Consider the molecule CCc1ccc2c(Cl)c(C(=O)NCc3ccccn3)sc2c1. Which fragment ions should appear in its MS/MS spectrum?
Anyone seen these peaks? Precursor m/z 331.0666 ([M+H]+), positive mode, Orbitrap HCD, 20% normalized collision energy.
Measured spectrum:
110.0599 / 2; 135.0551 / 7; 222.9978 / 78; 313.0559 / 24; 331.0662 / 100.
